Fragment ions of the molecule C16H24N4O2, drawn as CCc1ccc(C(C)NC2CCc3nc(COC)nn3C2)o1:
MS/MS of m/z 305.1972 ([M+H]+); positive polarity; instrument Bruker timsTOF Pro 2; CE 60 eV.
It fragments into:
67.0546 (10, C5H7+), 68.0494 (3, C4H6N+), 77.0391 (20, C6H5+), 78.0339 (2, C5H4N+), 79.0545 (11, C6H7+), 80.0500 (4, C5H6N+), 81.0700 (3, C6H9+), 91.0546 (9, C7H7+), 93.0702 (6, C7H9+), 95.0495 (15, C6H7O+), 95.0606 (3), 95.0866 (9, C7H11+), 105.0705 (6, C8H9+), 107.0494 (13, C7H7O+), 108.0572 (53, C5H6N3+), 110.0713 (4, C5H8N3+), 121.0652 (12, C8H9O+), 123.0809 (100, C8H11O+), 134.0716 (6, C7H8N3+), 136.0870 (8, C7H10N3+)
CCS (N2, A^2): 177.0
